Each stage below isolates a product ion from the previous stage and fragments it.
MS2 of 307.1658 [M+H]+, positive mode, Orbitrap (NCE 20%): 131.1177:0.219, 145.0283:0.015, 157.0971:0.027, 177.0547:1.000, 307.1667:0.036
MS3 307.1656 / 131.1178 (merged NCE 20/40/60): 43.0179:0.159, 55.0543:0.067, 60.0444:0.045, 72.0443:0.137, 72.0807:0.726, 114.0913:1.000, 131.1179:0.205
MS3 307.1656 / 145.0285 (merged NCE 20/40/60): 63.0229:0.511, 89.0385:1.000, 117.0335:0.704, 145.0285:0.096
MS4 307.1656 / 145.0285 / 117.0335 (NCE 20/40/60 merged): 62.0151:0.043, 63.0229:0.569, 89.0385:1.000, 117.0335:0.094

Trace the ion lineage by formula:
C16H23N2O4+, minus C10H8O3 gives C6H15N2O+
C16H23N2O4+, minus C7H18N2O2 gives C9H5O2+, minus CO gives C8H5O+
Question: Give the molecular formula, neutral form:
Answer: C16H22N2O4
Question: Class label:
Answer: Phenylpropanoids and polyketides > Cinnamic acids and derivatives > Hydroxycinnamic acids and derivatives
Question: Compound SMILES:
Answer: COc1cc(C=CC(=O)NCCCCNC(C)=O)ccc1O
Question: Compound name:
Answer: (E)-N-(4-acetamidobutyl)-3-(4-hydroxy-3-methoxyphenyl)prop-2-enamide
